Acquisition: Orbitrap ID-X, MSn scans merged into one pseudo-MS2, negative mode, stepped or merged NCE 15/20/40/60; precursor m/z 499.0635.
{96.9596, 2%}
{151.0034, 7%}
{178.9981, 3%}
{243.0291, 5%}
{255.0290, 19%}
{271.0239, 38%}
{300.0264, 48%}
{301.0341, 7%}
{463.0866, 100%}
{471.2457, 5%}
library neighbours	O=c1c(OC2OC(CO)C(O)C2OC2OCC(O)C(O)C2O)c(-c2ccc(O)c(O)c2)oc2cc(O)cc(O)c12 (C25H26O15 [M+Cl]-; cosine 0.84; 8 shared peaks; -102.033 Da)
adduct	[M+Cl]-
formula	C21H20O12
precursor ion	C21H20ClO12-
fragments	463.0866 C21H19O12-; 271.0239 C14H7O6-; 255.0290 C14H7O5-; 151.0034 C7H3O4-
diagnostic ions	151.0034 = flavonoid A-ring RDA ion (1,3A-)
class	Phenylpropanoids and polyketides > Flavonoids > Flavonoid glycosides
np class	Shikimates and Phenylpropanoids / Flavonoids / Flavonols
groups	phenol; alcohol; glycoside; benzene ring
smiles	o1c(-c2ccc(O)c(O)c2)c(OC2OC(CO)C(O)C(O)C2O)c(=O)c2c(O)cc(O)cc12
reported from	Hypericum perforatum, Malus pumila, Malus domestica, Crataegus monogyna, among others
